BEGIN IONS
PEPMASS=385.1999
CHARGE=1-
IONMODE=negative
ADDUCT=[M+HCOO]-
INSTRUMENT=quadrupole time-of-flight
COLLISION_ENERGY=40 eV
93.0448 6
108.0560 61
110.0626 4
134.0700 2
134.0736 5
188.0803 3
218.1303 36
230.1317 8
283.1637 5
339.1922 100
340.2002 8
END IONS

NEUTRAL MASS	340.2012
PRECURSOR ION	C19H25N6O3-
FRAGMENTS	340.2002 C18H24N6O-; 339.1922 C18H23N6O-; 230.1317 C13H16N3O-; 218.1303 C12H16N3O-; 134.0736 C7H8N3-; 110.0626 C6H8NO-; 108.0560 C5H6N3-; 93.0448 C5H5N2-
NEUTRAL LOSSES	CH2O2 (formic acid from the adduct) to 339.1922
FORMULA	C18H24N6O
RDBE	10
GROUPS	lactam; aniline nitrogen; pyrazole; pyrimidine
SMILES	Cc1nccc(NCC2CCC(=O)N(C3CC3)C2c2cnn(C)c2)n1
